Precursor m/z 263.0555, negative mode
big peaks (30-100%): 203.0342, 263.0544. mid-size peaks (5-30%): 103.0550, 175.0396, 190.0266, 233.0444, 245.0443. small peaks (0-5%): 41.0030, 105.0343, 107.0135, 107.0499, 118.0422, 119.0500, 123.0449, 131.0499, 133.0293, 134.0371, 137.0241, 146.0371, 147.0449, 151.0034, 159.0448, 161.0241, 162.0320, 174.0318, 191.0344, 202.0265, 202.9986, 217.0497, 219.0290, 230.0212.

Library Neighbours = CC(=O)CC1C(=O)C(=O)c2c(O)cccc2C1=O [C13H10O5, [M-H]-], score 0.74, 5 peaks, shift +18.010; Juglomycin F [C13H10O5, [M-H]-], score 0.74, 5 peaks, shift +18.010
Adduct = [M-H]-
Formula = C13H12O6
Np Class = Polyketides / Chromanes
Groups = phenol; alcohol; benzene ring
Name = Penialidin F
Smiles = CC1(O)Cc2oc3cc(O)c(O)cc3c(=O)c2CO1
Instrument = Orbitrap ID-X
Collision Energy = merged NCE 20/45/60
